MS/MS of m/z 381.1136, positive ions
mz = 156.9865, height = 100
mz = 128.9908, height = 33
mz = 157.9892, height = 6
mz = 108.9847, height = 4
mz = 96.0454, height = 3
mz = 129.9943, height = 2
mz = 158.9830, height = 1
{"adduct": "[M+H]+", "candidate_formulas": "C22H17FO5 (+0.8 ppm), C15H22F6S2 (-1.0 ppm), C17H18ClFN4O3 (+3.1 ppm), C14H22Cl2F4N2O (+4.7 ppm), C13H16F4N6OS (+5.5 ppm); 161 CHNOPSFCl formulas within 10 ppm", "formula": "C17H18ClFN4O3", "smiles": "Cc1cc(CNC(=O)N2CCN(C(=O)c3ccc(F)cc3Cl)CC2)no1", "instrument": "Bruker timsTOF Pro 2", "collision_energy": "60 eV"}
